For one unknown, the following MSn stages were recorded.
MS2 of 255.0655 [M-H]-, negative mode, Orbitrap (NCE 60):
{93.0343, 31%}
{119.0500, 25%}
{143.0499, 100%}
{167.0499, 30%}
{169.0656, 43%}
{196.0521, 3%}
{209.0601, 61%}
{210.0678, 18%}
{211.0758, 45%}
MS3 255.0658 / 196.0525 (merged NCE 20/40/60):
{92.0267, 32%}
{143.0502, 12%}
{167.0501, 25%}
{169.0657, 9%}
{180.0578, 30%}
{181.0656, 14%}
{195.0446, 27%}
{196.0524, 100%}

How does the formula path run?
C15H11O4-, minus C2H3O2 gives C13H8O2-
Molecular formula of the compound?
C15H12O4
What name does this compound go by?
Hydrangenol
Which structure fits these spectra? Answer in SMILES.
O=C1OC(c2ccc(O)cc2)Cc2cccc(O)c21
Source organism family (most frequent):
Hydrangeaceae
